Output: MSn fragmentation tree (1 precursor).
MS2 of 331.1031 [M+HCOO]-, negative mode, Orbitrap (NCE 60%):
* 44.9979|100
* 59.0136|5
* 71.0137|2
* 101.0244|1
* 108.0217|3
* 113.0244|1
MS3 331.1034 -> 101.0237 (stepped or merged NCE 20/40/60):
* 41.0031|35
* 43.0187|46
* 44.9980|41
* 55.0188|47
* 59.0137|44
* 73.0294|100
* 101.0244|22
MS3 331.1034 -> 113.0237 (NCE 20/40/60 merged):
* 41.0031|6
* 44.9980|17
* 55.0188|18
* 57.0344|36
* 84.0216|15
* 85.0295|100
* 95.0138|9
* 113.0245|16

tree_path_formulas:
C14H19O9- -(C10H14O6)-> C4H5O3-
C14H19O9- -(C9H14O6)-> C5H5O3-
{"formula": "C13H18O7", "smiles": "COc1ccc(OC2OC(CO)C(O)C(O)C2O)cc1", "name": "Methylarbutin"}
